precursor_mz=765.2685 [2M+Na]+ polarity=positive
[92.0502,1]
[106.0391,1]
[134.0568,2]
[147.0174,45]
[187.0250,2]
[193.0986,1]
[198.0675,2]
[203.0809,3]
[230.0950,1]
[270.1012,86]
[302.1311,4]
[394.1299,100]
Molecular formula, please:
C18H18FN5O3
Inferred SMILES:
Cc1cc(NC(=O)N2CCCC(c3nc(-c4ccc(F)cc4)no3)C2)no1
Substance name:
3-[3-(4-fluorophenyl)-1,2,4-oxadiazol-5-yl]-N-(5-methyl-1,2-oxazol-3-yl)piperidine-1-carboxamide
Instrument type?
Bruker timsTOF Pro 2
Collision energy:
60 eV
CCS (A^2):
256.5
